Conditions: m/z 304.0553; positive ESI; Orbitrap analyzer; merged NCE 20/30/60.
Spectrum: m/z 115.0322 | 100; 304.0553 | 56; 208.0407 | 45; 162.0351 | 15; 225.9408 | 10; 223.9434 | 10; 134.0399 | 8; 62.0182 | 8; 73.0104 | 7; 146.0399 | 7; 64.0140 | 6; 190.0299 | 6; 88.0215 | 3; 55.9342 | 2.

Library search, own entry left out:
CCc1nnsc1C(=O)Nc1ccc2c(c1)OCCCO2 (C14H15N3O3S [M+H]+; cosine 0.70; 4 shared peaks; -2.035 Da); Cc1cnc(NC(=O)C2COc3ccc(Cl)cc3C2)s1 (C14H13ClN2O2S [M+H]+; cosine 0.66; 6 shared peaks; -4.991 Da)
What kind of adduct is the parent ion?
[M+H]+
Candidate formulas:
C14H10FN3O2S (+0.8 ppm), C15H14NO2PS (-0.9 ppm), C12H12F2NO4P (+2.7 ppm), C13H9N3O6 (-3.7 ppm); 26 CHNOPSFCl formulas within 5 ppm
So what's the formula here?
C14H10FN3O2S
Which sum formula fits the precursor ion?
C14H11FN3O2S+
Fragment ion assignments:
190.0299 C10H5FNO2+, 162.0351 C9H5FNO+, 146.0399 C9H5FN+, 134.0399 C8H5FN+, 115.0322 C4H7N2S+
Which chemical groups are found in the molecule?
amide, benzene ring, pyridine, thiazole, aryl fluoride
Translate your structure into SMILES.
Cc1cnc(NC(=O)c2c[nH]c3c(F)cccc3c2=O)s1
